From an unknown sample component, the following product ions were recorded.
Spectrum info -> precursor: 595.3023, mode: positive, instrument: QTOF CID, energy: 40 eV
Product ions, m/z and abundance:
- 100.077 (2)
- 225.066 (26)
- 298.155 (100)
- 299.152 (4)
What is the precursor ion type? [2M+H]+
Molecular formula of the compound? C17H19N3O2
Top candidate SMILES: CCN(CC)C(=O)c1ccc(NC(=O)c2ccncc2)cc1
